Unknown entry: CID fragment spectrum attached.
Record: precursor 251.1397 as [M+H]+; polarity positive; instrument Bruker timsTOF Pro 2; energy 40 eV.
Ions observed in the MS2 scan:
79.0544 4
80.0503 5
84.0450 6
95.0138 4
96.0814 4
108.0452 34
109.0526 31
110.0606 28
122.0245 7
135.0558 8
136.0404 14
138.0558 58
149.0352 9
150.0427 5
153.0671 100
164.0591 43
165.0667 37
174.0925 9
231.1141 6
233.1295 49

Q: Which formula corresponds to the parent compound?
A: C13H18N2O3
Q: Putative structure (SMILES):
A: Cn1cc(C(=O)NCC2(O)CCCC2)ccc1=O
Q: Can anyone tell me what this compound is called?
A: N-[(1-hydroxycyclopentyl)methyl]-1-methyl-6-oxo-1,6-dihydropyridine-3-carboxamide
